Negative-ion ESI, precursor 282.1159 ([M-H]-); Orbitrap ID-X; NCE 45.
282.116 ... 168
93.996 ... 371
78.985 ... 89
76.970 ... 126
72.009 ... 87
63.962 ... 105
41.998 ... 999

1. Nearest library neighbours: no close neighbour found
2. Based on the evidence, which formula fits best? C14H21NO3S
3. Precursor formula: C14H20NO3S-
4. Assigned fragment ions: 93.996 CH4NO2S-, 78.985 CH3O2S-, 76.970 CHO2S-, 63.962 O2S-, 41.998 CNO-
5. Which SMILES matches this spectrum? CC(C)Cc1ccc(C(C)C(=O)NS(C)(=O)=O)cc1
6. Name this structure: reparixin
